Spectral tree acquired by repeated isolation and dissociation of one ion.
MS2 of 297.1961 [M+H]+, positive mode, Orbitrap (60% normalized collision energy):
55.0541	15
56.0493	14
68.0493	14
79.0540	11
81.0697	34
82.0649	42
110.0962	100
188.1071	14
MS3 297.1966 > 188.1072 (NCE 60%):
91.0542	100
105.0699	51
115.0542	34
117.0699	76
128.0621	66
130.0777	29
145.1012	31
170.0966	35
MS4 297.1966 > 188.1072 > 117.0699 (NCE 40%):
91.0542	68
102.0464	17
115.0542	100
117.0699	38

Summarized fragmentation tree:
C19H25N2O+ -(C7H11N)-> C12H14NO+ -(C3H5NO)-> C9H9+
Question: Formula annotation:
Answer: C19H24N2O
Question: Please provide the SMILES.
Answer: O=C1c2cccc3c2C(CCC3)CN1C1CN2CCC1CC2
Question: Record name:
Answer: Palonosetron
